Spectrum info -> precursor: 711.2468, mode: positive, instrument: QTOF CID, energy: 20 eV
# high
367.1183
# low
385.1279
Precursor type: [2M+Na]+
Enter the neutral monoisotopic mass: 344.1285
Which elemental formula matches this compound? C17H17FN4O3
